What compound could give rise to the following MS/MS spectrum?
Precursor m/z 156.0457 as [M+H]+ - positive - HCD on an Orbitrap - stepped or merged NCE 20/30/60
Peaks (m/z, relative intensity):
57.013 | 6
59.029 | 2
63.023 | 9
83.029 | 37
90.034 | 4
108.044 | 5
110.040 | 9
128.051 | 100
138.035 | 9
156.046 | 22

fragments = 138.035 C7H5FNO+, 128.051 C6H7FNO+, 110.040 C6H5FN+, 108.044 C6H6NO+, 90.034 C6H4N+, 63.023 C5H3+
formula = C7H6FNO2
groups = carboxylic acid, pyridine, aryl fluoride
smiles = c1(F)ccc(CC(=O)O)nc1
name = 2-(5-FLUOROPYRIDIN-2-YL)ACETIC ACID
